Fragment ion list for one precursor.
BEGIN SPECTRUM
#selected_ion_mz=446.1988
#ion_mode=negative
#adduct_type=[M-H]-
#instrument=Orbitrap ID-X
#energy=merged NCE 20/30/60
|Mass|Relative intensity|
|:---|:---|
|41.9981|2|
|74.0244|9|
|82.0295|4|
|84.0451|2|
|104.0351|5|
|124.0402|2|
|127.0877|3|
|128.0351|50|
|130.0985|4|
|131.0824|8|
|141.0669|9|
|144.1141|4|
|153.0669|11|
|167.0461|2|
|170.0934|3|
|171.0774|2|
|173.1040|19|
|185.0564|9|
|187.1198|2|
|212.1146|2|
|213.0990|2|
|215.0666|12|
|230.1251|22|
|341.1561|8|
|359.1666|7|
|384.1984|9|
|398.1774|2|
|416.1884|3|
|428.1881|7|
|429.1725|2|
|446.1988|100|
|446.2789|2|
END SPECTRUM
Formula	C16H29N7O8
Smiles	NC(N)=NCCCC(N)C(=O)NCC(=O)NC(CCC(=O)O)C(=O)NC(CO)C(=O)O
Name	Arg-gly-glu-ser
